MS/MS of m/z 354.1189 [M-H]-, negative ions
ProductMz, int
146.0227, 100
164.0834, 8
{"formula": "C15H16F3N5O2", "fragments": "164.0834 C8H10N3O-; 146.0227 C6H3F3N-", "smiles": "C(=O)(NC1CCc2nc(COC)nn2C1)c1cccnc1C(F)(F)F", "instrument": "Bruker timsTOF Pro 2", "collision_energy": "40 eV", "ccs": "180.6"}
